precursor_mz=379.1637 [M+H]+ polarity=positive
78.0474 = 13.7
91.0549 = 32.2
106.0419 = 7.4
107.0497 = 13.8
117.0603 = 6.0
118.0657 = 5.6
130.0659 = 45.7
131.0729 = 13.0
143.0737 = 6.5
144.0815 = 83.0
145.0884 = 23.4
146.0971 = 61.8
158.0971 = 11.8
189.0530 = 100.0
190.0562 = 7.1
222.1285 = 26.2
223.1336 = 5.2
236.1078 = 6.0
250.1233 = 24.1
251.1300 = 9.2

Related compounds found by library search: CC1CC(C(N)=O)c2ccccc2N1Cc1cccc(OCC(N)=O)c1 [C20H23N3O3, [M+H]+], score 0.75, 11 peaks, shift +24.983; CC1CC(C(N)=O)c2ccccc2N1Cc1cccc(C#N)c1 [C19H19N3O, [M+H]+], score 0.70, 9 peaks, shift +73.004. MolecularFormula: C20H21F3N2O2. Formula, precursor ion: C20H22F3N2O2+. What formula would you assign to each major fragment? 189.0530 C9H8F3O+, 118.0657 C8H8N+, 107.0497 C7H7O+. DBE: 10. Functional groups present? amide, aniline nitrogen, benzene ring, trifluoromethyl. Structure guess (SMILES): c1cc(CN2c3ccccc3C(C(N)=O)CC2C)cc(OCC(F)(F)F)c1. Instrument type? Bruker timsTOF Pro 2. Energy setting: 60 eV.
